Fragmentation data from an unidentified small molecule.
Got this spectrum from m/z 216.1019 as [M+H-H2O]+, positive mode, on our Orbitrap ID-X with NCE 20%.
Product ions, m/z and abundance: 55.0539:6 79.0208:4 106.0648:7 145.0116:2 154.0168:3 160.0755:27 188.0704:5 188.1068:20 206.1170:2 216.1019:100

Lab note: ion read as [M+H-H2O]+, so M = 216.1019 + 17.0033 = 233.1052 Da.
There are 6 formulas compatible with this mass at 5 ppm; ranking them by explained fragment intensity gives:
C13H15NO3 0.0 ppm, 85%
C7H16N5O2P +4.4 ppm, 52%
C8H16ClN5O +3.6 ppm, 16%
C10H16FNO4 -4.9 ppm, 16%
Best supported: C13H15NO3, mass error 0.0 ppm, RDBE 7.
Subformula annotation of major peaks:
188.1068 C12H14NO+, loss of carbon monoxide (CO)
188.0704 C11H10NO2+, loss of ethylene (C2H4)
160.0755 C10H10NO+, loss of C3H4O
106.0648 C7H8N+, loss of C6H6O2
55.0539 C4H7+, loss of C9H7NO2
Annotation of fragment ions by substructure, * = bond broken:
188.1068 *c1cc(NC(=O)C2CCC2)ccc1C
106.0648 *Nc1ccc(C)c(*)c1
55.0539 *C1CCC1
Identified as 5-(Cyclobutanecarboxamido)-2-methylbenzoic acid (C13H15NO3); SMILES: Cc1ccc(NC(=O)C2CCC2)cc1C(=O)O
